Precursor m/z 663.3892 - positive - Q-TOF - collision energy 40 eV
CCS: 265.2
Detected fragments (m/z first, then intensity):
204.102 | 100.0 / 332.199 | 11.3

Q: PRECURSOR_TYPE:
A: [2M+H]+
Q: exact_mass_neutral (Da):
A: 331.1896
Q: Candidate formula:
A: C18H25N3O3
Q: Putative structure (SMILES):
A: Cc1cc(C(=O)NC2CCC(=O)NC2C)ccc1N1CCOCC1
